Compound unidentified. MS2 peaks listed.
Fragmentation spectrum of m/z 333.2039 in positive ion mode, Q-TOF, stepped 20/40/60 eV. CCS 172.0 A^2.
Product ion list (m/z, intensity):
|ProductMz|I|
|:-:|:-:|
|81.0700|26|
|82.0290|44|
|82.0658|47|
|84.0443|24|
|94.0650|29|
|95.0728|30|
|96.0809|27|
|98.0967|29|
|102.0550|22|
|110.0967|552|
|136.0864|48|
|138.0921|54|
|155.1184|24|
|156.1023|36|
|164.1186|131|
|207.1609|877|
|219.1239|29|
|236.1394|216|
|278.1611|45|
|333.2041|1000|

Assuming [M+H]+, what neutral mass results? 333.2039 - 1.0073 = 332.1966 Da.
Within 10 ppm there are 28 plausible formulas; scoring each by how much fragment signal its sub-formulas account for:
C16H24N6O2 +1.7 ppm, 92%
C13H25FN6O3 -1.8 ppm, 81%
C14H29N4O3P -3.3 ppm, 83%
C11H25ClN10 +4.2 ppm, 86%
C13H28N6O2S -8.5 ppm, 81%
Best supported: C16H24N6O2, mass error +1.7 ppm, RDBE 8.
Can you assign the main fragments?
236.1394 C12H18N3O2+, loss of C4H7N3
207.1609 C11H19N4+, loss of C5H6N2O2
164.1186 C9H14N3+, loss of C7H11N3O2
138.0921 C8H12NO+, loss of C8H13N5O
136.0864 C7H10N3+, loss of C9H15N3O2
110.0967 C7H12N+, loss of C9H13N5O2
82.0658 C5H8N+, loss of C11H17N5O2
Match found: C16H24N6O2 / C(C(=O)Nc1cc(C)no1)N1CCCC(Cn2nc(C)nc2C)C1
